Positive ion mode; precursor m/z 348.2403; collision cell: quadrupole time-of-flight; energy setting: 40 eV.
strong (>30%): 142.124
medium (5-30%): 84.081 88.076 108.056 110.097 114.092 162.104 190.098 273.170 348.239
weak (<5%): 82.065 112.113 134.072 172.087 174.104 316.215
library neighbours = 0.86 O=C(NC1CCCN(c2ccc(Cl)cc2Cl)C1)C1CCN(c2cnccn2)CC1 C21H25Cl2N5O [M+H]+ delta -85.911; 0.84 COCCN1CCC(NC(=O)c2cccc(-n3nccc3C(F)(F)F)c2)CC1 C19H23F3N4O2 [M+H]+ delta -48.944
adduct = [M+H]+
candidate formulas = C18H29N5O2 (+2.6 ppm), C13H30ClN9 (+5.1 ppm), C17H33NO6 (+6.4 ppm), C16H28F3N5 (+9.6 ppm); 13 CHNOPSFCl formulas within 10 ppm
formula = C18H29N5O2
precursor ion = C18H30N5O2+
groups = amide; methoxy; tertiary amine; piperidine
smiles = COCCN1CCCC(NC(=O)C2CCN(c3cnccn3)CC2)C1
